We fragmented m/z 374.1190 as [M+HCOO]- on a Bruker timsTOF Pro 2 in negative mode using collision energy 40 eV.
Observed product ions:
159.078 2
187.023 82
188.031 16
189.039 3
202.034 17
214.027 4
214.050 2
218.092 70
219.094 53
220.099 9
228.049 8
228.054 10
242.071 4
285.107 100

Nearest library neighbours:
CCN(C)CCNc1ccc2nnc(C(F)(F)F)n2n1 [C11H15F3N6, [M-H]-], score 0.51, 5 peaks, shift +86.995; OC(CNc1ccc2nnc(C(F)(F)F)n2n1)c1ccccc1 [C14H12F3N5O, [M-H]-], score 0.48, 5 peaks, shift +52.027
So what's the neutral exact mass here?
329.1212
Formula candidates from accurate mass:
C12H14F3N7O (-1.2 ppm), C9H21ClFN7OS (+2.2 ppm), C15H13F2N7 (+2.3 ppm), C13H25ClFNO3S (-6.0 ppm), C11H24NO8P (-9.6 ppm); 53 CHNOPSFCl formulas within 10 ppm
Deduce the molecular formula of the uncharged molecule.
C12H14F3N7O
What's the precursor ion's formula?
C13H15F3N7O3-
Determine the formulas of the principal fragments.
285.107 C11H12F3N6-, 228.049 C8H5F3N5-, 202.034 C6H3F3N5-, 187.023 C6H2F3N4-
What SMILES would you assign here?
NC(=O)N1CCCN(c2ccc3nnc(C(F)(F)F)n3n2)CC1
